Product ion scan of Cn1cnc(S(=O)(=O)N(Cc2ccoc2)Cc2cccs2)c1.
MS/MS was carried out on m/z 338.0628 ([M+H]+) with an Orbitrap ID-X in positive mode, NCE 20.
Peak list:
strong (>30%): 177.0366 97.0103 162.0328
medium (5-30%): 149.0416 115.0539 135.0260
weak (<5%): 163.0169 81.0331 159.0260 174.0330
